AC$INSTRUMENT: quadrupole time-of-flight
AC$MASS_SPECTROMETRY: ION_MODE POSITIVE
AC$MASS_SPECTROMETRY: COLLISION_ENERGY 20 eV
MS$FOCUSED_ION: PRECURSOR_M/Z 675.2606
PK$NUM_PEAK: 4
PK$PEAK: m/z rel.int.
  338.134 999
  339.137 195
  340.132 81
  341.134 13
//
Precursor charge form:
[2M+H]+
What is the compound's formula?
C16H20FN3O2S
